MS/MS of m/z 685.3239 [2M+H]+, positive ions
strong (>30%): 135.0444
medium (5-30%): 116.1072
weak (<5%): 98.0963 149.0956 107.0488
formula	C19H22N2O4
fragments	149.0956 C10H13O+, 135.0444 C8H7O2+
smiles	CC(C)Oc1cccc(CNC(=O)NCc2ccc3c(c2)OCO3)c1
instrument	Bruker timsTOF Pro 2
collision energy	60 eV
ccs	256.4
